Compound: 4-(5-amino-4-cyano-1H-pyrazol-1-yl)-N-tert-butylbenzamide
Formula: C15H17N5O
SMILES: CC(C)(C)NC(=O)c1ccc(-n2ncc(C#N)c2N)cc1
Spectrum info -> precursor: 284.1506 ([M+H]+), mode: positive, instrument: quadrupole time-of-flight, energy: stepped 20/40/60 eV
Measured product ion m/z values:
```text
104.050  0.033 C7H6N+
114.034  0.025
118.053  0.024
119.061  0.042
129.045  0.043
131.061  0.198
134.072  0.032
141.046  0.048 C9H5N2+
156.056  0.081 C9H6N3+
158.072  0.142 C9H8N3+
168.056  0.061 C10H6N3+
183.067  0.045 C10H7N4+
184.051  0.032 C10H6N3O+
185.083  0.146 C10H9N4+
211.062  0.130 C11H7N4O+
228.089  0.336 C11H10N5O+
284.151  1.000 C15H18N5O+
```
Ion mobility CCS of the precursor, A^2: 181.0
